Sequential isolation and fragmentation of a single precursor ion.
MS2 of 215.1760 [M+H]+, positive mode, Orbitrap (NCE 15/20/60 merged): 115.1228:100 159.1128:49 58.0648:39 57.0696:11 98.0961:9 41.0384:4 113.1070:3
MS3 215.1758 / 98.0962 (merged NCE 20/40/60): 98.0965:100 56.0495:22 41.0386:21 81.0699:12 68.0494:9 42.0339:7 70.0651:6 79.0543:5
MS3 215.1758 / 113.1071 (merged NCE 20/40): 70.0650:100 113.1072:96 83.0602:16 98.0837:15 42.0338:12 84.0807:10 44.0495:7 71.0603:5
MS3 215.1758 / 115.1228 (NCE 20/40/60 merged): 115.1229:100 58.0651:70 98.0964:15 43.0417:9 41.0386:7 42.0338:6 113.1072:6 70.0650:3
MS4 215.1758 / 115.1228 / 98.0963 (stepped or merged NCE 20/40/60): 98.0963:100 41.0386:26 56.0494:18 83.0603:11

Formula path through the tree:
C11H23N2O2+, minus C5H11NO2 gives C6H12N+
C11H23N2O2+, minus C5H10O2 gives C6H13N2+
C11H23N2O2+, minus C5H8O2 gives C6H15N2+, minus H3N gives C6H12N+
Proposed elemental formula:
C11H22N2O2
Compound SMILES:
CC1CN(C(=O)OC(C)(C)C)C(C)CN1
